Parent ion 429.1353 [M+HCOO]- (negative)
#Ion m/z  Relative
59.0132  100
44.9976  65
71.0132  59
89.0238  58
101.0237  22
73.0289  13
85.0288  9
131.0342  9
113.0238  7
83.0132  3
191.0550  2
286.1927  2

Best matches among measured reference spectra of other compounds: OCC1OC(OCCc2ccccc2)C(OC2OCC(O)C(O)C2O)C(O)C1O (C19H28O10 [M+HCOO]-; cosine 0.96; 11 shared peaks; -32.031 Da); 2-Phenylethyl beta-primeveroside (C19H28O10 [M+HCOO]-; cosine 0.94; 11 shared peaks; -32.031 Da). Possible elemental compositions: C10H24N8O4S2 (+2.4 ppm), C13H24N2O11 (-2.4 ppm), C13H21ClN10S (+2.9 ppm), C17H25ClN4O2S (-4.1 ppm), C20H21ClN4O2 (+4.7 ppm); 62 CHNOPSFCl formulas within 5 ppm. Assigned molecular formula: C13H24N2O11. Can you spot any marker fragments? 113.0238 = hexuronic-acid or hexose ring fragment; 59.0132 = acetate or sugar cross-ring ion. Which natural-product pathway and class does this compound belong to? Alkaloids > Pseudoalkaloids. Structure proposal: C[N+]([O-])=NCOC1OC(COC2OCC(O)C(O)C2O)C(O)C(O)C1O. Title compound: Macrozamin. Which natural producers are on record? Cycas revoluta, Cycas media. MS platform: Orbitrap ID-X. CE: NCE 60%.
